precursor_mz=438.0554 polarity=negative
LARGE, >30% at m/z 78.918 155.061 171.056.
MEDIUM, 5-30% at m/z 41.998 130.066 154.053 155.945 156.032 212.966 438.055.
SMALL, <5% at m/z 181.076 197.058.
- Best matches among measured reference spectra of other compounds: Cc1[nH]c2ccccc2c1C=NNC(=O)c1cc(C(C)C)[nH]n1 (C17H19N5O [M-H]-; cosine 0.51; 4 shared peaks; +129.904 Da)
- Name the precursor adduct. [M-H]-
- Formula: C20H18BrN5O2
- Note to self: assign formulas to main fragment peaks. 197.058 C11H7N3O-; 155.945 C5H3BrN-; 130.066 C9H8N-; 78.918 Br-; 41.998 CNO-
- Report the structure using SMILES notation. Cc1ccc2[nH]c(-c3nc(CCN(C)C(=O)c4cncc(Br)c4)no3)cc2c1
- Annotated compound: 5-BROMO-N-METHYL-N-{2-[5-(5-METHYL-1H-INDOL-2-YL)-1,2,4-OXADIAZOL-3-YL]ETHYL}PYRIDINE-3-CARBOXAMIDE
- Which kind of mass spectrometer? Orbitrap ID-X, MSn scans merged into one pseudo-MS2
- Which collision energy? NCE 20/40/45/60 merged
